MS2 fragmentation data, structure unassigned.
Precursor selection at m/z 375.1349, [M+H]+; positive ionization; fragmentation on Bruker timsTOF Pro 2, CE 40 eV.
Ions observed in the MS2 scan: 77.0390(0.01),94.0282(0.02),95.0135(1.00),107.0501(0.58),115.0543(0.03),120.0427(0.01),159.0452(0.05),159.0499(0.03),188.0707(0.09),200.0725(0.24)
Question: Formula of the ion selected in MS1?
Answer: C22H19N2O4+
Question: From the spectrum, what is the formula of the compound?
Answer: C22H18N2O4
Question: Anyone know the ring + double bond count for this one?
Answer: 15
Question: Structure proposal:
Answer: O=C(NCc1ccc(NC(=O)c2ccco2)cc1)C1=Cc2ccccc2OC1
